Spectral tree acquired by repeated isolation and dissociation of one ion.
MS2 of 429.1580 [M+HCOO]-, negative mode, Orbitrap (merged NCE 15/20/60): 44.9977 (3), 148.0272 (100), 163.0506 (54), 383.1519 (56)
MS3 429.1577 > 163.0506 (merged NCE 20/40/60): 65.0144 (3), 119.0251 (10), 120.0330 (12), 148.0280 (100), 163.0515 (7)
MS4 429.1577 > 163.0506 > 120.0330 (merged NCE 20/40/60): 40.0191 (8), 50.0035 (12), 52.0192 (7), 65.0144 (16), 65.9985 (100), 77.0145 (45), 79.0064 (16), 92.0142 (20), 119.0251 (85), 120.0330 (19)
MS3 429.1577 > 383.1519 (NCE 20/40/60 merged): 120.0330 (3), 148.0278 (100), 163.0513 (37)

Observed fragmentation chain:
C21H22FN4O5- -(C13H15FN2O3)-> C8H7N2O2- -(C2H3O)-> C6H4N2O-
C21H22FN4O5- -(CH2O2)-> C20H20FN4O3-
{"formula": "C20H21FN4O3", "smiles": "Cn1c(=O)oc2cc(NC(=O)NCC3CCN(c4ccc(F)cc4)C3)ccc21"}
